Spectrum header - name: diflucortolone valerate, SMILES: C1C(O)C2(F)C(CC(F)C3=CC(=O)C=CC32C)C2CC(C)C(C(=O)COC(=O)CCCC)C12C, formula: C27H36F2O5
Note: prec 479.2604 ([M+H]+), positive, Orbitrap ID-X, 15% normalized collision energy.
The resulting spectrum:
Peak,Peak m/z,RA,Ion
1,85.0649,100,C5H9O+
2,57.0699,65,C4H9+
3,355.1921,34,
4,375.1987,31,
5,319.1709,25,C19H24FO3+
6,121.0651,23,C8H9O+
7,337.1813,23,
8,357.1884,18,C19H27F2O4+
